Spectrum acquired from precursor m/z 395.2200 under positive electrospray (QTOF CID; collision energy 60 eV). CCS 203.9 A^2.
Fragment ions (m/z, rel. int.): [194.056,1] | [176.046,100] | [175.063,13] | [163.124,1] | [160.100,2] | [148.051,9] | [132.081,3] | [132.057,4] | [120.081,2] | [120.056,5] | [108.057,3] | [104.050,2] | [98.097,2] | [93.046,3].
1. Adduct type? [M+H]+
2. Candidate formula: C21H26N6O2
3. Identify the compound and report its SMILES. CC(CNC(=O)c1cnc2c(cnn2C)c1O)N1CCN(c2ccccc2)CC1
4. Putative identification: 4-hydroxy-1-methyl-N-[2-(4-phenylpiperazin-1-yl)propyl]-1H-pyrazolo[3,4-b]pyridine-5-carboxamide
